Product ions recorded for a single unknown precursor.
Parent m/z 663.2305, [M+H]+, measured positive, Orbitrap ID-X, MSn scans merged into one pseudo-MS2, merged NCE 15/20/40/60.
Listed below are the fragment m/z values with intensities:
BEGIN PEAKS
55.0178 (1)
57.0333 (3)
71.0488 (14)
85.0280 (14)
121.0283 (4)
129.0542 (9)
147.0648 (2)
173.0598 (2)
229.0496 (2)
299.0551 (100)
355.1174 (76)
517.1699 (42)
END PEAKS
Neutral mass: 662.2211. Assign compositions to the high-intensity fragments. 517.1699 C26H29O11+, 355.1174 C20H19O6+, 85.0280 C4H5O2+. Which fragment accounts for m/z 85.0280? C4H5O2+. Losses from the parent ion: C6H10O4 (an anhydro-deoxyhexose) to 517.1699. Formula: C32H38O15. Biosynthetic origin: Shikimates and Phenylpropanoids > Flavonoids > Flavonols. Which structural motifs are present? phenol; alcohol; glycoside; benzene ring; prenyl. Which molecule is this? Epimedoside A. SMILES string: CC(C)=CCc1c(OC2OC(CO)C(O)C(O)C2O)cc(O)c2c(=O)c(OC3OC(C)C(O)C(O)C3O)c(-c3ccc(O)cc3)oc12.
